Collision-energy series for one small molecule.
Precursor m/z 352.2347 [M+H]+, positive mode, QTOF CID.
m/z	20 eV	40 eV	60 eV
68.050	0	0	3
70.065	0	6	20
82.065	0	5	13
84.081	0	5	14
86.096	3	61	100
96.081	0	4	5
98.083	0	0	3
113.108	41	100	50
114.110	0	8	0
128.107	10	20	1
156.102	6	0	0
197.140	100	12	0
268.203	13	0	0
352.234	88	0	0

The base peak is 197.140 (C9H17N4O+) when the collision energy is low and 86.096 (C5H12N+) when it is high.
FRAGMENTS	268.203 C14H26N3O2+, 197.140 C9H17N4O+, 128.107 C7H14NO+, 113.108 C6H13N2+, 86.096 C5H12N+, 84.081 C5H10N+, 82.065 C5H8N+, 70.065 C4H8N+
FORMULA	C17H29N5O3
SMILES	C(=O)(C(CC(C)C)NC(C)=O)N1CCCN(Cc2noc(C)n2)CC1
NAME	N-[(2S)-4-methyl-1-{4-[(5-methyl-1,2,4-oxadiazol-3-yl)methyl]-1,4-diazepan-1-yl}-1-oxopentan-2-yl]acetamide
